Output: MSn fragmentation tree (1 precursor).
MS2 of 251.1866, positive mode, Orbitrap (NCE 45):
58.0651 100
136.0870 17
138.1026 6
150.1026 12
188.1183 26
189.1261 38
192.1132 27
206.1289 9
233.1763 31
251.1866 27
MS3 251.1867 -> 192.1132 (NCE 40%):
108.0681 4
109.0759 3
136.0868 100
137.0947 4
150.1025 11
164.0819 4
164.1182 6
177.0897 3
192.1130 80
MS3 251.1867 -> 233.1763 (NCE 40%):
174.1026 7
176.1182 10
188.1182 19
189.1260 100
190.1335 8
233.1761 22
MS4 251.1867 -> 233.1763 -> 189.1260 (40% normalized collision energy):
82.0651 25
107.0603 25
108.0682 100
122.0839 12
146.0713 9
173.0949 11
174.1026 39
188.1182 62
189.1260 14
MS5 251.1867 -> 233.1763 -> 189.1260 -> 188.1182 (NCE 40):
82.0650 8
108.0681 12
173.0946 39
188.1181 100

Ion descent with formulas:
C13H23N4O+ -(C3H9N)-> C10H14N3O+
C13H23N4O+ -(H2O)-> C13H21N4+ -(C2H6N)-> C11H15N3+ -(H)-> C11H14N3+
1. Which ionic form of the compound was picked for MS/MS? [M+H]+
2. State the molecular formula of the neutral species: C13H22N4O
3. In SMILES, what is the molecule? CCc1cc(N2CCC(O)(CN(C)C)C2)ncn1
